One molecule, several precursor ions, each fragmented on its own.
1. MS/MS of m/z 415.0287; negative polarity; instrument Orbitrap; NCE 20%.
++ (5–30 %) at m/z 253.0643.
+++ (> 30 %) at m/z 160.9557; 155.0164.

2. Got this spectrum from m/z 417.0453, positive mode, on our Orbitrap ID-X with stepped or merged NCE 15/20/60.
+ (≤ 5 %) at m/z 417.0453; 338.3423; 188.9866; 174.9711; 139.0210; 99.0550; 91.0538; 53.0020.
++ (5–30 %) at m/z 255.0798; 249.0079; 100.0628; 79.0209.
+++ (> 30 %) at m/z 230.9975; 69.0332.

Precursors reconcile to 416.0360 from 415.0287 as [M-H]-, 416.0380 from 417.0453 as [M+H]+.
formula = C17H18Cl2N2O4S
fragments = from the [M+H]+ precursor, 255.0798 C11H15N2O3S+; 230.9975 C10H9Cl2O2+; 100.0628 C4H8N2O+; 99.0550 C4H7N2O+; 69.0332 C4H5O+
name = N'-[4-(2,4-dichlorophenoxy)butanoyl]-4-methylbenzenesulfonohydrazide
smiles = Cc1ccc(S(=O)(=O)NNC(=O)CCCOc2ccc(Cl)cc2Cl)cc1
